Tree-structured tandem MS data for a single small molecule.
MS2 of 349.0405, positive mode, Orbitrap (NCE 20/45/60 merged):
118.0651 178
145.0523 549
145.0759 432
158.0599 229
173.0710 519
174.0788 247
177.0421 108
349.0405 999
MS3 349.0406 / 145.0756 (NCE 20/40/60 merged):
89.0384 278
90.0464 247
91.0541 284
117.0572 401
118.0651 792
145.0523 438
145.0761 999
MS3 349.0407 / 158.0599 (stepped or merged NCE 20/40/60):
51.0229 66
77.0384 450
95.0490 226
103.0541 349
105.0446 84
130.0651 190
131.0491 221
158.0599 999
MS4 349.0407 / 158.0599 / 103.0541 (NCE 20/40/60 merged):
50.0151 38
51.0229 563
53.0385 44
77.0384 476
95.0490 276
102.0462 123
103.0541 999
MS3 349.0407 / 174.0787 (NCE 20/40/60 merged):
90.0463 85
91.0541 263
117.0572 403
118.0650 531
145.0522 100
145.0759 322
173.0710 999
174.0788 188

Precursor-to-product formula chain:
C16H14ClN2O3S+, minus C7H5ClO3S gives C9H9N2+
C16H14ClN2O3S+, minus C6H6ClNO2S gives C10H8NO+, minus C2HNO gives C8H7+
C16H14ClN2O3S+, minus C6H4ClO2S gives C10H10N2O+
{"adduct": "[M+H]+", "formula": "C16H13ClN2O3S", "smiles": "O=S(=O)(NCc1ccc(-c2ccoc2)nc1)c1ccccc1Cl"}
